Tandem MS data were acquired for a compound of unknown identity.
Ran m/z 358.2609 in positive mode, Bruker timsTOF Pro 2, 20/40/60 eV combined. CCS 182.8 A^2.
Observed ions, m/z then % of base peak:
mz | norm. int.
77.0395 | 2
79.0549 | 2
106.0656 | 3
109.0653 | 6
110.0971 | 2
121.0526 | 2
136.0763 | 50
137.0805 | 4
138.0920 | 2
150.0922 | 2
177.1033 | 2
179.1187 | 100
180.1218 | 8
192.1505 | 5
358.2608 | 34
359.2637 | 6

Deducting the [M+H]+ adduct from the precursor gives 358.2609 - 1.0073 = 357.2536 Da.
10 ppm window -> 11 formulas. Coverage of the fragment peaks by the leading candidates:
C17H32FN5O2 -1.1 ppm, 93%
C20H31N5O +2.1 ppm, 93%
C17H35N5OS -7.3 ppm, 92%
Fragment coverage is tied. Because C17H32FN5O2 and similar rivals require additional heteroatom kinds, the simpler C20H31N5O is chosen (+2.1 ppm; RDBE 8).
MS2 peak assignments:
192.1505 C11H18N3+, loss of C9H14N2O
179.1187 C10H15N2O+, loss of C10H17N3
136.0763 C8H10NO+, loss of C12H22N4
Fragment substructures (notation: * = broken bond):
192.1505 *CC1CCCN(C)C1c1ccnn1C
179.1187 *CN(C)Cc1cc(OC)cc(C)n1
136.0763 *Cc1cc(OC)cc(C)n1
Structure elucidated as COc1cc(C)nc(CN(C)CC2CCCN(C)C2c2ccnn2C)c1; its formula is C20H31N5O.
